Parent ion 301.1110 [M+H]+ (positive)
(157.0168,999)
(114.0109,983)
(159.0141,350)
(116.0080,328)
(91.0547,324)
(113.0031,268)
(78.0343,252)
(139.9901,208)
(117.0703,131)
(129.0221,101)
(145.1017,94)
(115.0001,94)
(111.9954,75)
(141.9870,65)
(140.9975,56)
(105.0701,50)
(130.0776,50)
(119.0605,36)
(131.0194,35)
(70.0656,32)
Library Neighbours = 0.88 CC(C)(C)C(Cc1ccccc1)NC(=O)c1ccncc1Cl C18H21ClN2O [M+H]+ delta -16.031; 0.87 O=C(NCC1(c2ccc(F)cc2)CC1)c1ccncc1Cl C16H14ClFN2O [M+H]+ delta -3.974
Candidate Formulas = C17H17ClN2O (+2.6 ppm), C7H18ClFN8S (-3.5 ppm), C7H15ClF2N8O (+3.9 ppm), C12H14F6N2 (-8.0 ppm); 40 CHNOPSFCl formulas within 10 ppm
Formula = C17H17ClN2O
Smiles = O=C(NC(Cc1ccccc1)C1CC1)c1ccncc1Cl
Instrument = Bruker timsTOF Pro 2
Collision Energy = 40 eV
Ccs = 173.2
